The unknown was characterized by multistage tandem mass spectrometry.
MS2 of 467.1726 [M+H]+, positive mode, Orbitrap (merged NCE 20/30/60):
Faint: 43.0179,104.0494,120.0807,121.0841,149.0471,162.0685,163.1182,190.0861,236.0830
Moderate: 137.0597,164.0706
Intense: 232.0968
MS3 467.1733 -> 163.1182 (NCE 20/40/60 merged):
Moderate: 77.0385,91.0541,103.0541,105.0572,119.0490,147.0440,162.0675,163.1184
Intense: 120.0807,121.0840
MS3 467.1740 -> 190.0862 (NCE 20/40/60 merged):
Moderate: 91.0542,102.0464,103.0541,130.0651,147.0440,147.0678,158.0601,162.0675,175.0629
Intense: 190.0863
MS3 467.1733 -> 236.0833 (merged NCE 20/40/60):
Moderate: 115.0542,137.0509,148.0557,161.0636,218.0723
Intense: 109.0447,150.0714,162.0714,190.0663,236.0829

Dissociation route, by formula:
C24H24FN4O5+ -(C13H12FN3O3)-> C11H12NO2+
C24H24FN4O5+ -(C13H13NO3)-> C11H11FN3O2+
Write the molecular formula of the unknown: C24H23FN4O5. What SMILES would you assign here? COc1cccc(-c2nc(COC(=O)c3nnn(-c4ccc(C)c(F)c4)c3C)c(C)o2)c1OC.
